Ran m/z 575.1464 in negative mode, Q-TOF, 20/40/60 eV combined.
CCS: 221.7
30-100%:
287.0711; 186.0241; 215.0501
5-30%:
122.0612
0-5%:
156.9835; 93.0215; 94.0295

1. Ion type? [2M-H]-
2. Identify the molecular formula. C11H16N2O5S
3. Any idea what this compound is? 2-(N-methyl-6-ethoxypyridine-3-sulfonamido)propanoic acid
4. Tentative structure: CCOc1ccc(S(=O)(=O)N(C)C(C)C(=O)O)cn1
